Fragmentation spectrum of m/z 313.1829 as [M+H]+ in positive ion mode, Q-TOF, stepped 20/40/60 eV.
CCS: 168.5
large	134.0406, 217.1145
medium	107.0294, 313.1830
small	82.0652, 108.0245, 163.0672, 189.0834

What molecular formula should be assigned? C18H21FN4. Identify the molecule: 2-({2-[(3,5-dimethyl-1H-pyrazol-1-yl)methyl]pyrrolidin-1-yl}methyl)-5-fluorobenzonitrile. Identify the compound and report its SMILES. C1(Cn2nc(C)cc2C)CCCN1Cc1ccc(F)cc1C#N.
